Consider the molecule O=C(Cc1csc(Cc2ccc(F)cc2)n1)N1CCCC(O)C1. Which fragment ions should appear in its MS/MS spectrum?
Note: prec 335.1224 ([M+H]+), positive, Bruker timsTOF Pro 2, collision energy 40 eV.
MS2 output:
206.0441 : 100 = C11H9FNS+
84.0813 : 42 = C5H10N+
109.0452 : 30 = C7H6F+
102.0918 : 18 = C5H12NO+
234.0391 : 3 = C12H9FNOS+
